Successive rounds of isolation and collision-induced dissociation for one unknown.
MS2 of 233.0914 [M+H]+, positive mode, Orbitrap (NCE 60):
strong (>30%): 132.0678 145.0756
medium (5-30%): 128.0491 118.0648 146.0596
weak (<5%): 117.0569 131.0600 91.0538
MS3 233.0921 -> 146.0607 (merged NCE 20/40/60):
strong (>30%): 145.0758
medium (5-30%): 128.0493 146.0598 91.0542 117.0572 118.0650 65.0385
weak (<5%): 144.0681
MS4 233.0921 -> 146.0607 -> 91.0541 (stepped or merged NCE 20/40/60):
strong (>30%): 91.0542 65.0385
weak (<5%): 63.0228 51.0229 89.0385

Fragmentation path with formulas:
C12H13N2O3+ -(C3H5NO2)-> C9H8NO+ -(C2HNO)-> C7H7+
Formula	C12H12N2O3
Smiles	CC(=O)Nc1cccc2c1ccn2CC(=O)O
Name	2-(4-acetamido-1H-indol-1-yl)acetic acid
